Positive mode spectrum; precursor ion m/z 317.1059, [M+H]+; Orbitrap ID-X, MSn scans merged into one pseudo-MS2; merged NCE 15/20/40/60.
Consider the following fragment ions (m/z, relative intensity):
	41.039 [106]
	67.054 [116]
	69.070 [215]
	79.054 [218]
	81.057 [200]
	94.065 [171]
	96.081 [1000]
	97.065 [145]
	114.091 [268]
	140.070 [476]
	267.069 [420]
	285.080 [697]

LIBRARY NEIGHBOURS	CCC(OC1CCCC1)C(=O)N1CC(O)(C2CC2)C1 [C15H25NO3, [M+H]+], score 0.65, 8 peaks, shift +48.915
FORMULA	C14H18ClFN2O3
PRECURSOR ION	C14H19ClFN2O3+
NEUTRAL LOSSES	CH4O (methanol) to 285.080
GROUPS	alcohol, methoxy, urea, benzene ring, piperidine, aryl fluoride, aryl chloride
SMILES	COC1(CO)CCN(C(=O)Nc2cccc(F)c2Cl)CC1
